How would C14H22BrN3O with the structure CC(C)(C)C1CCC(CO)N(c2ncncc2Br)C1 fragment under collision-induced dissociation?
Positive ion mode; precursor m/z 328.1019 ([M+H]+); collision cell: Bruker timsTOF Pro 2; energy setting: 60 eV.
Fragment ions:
strong (> 30 %): 173.967 [C4H5BrN3+]
medium (5–30 %): 146.956	185.967 [C5H5BrN3+]	95.048 [C6H7O+]	158.955 [C4H4BrN2+]	131.945	134.072 [C7H8N3+]	157.947 [C4H3BrN2+]	211.983 [C7H7BrN3+]	80.038 [C4H4N2+]	172.971	199.983 [C6H7BrN3+]
weak (≤ 5 %): 156.940 [C4H2BrN2+]	119.945	240.013 [C9H11BrN3+]	162.103 [C9H12N3+]	129.929	197.967 [C6H5BrN3+]	68.038
Ion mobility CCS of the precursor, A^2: 169.3
